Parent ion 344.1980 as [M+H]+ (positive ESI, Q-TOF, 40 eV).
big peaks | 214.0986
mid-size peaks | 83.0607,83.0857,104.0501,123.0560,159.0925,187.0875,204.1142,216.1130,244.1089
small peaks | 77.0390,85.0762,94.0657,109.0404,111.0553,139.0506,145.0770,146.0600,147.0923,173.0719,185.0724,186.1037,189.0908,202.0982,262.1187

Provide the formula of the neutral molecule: C19H25N3O3
Which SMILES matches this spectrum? Cc1c(NC(=O)COC2CCCCC2)c(=O)n(-c2ccccc2)n1C
